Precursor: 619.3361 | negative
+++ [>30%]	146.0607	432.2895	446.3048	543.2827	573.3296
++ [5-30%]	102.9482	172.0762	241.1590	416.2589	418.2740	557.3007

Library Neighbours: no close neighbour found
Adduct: [M+HCOO]-
Formula: C33H45F3N2O3
Fragments: 573.3296 C33H44F3N2O3-, 446.3048 C28H39F3N-, 432.2895 C27H37F3N-, 418.2740 C28H36NO2-, 416.2589 C28H34NO2-, 241.1590 C17H21O-, 172.0762 C11H10NO-, 146.0607 C9H8NO-
Name: CDDO-dhTFEA
Smiles: CC1(C)CCC2(C(=O)NCC(F)(F)F)CCC3(C)C(C(=O)CC4C5(C)C=C(C#N)C(=O)C(C)(C)C5CCC43C)C2C1
Instrument: Orbitrap ID-X
Collision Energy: 60% (normalized)
